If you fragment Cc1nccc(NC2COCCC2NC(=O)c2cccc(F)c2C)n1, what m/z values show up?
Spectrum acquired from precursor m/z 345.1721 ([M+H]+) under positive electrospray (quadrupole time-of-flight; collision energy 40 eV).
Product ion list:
[137.040,100%]
[192.114,53%]
[110.072,48%]
[164.083,27%]
[122.072,24%]
[109.045,17%]
[345.173,15%]
[83.049,14%]
[162.103,14%]
[174.103,11%]
[136.088,10%]
[95.061,5%]
Ion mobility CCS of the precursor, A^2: 186.9
